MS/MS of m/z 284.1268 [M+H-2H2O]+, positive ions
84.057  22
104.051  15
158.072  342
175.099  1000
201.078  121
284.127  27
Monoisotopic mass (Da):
319.1420
What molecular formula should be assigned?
C17H21NO5
Give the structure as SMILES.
c1cccc(OCC2CCCO2)c1C(=O)N1CCC(C(=O)O)C1
Which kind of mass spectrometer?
Bruker timsTOF Pro 2
CE:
20 eV
Collision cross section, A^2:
170.5
